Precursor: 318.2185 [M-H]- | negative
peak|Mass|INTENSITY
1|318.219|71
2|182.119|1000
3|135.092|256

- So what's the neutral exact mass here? 319.2260
- Anyone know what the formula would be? C18H29N3O2
- For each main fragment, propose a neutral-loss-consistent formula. 182.119 C10H16NO2-; 135.092 C8H11N2-
- Which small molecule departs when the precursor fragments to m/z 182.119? C8H12N2
- Enter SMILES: Cc1cc(C)c(NC(=O)NC(C)(CO)C2CCCCC2)c(C)n1
- Instrument: Bruker timsTOF Pro 2
- Collision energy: 20 eV
- CCS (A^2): 182.5
